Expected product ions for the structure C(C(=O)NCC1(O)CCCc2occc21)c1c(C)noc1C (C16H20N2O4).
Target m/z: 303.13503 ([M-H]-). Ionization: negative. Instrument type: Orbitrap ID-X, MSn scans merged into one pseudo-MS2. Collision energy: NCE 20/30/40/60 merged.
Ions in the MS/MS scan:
mass,Relative intensity (%)
41.00297,8
41.99818,52
65.03952,10
67.01882,10
69.03417,33
82.02936,14
84.00859,10
93.03451,10
97.02915,10
98.06047,30
107.05024,36
112.04023,88
126.05549,37
135.04480,52
148.07643,8
204.06497,7
262.10795,24
267.08008,8
285.12408,16
303.13479,100
